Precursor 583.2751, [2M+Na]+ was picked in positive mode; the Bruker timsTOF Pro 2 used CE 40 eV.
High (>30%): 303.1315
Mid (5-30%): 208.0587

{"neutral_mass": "280.1423", "formula": "C14H20N2O4", "precursor_ion": "C28H40N4NaO8+", "fragments": "303.1315 C14H20N2NaO4+; 208.0587 C8H11NNaO4+", "smiles": "Cc1ccc(C(=O)NCC2(C(=O)O)CCOCC2)n1C"}
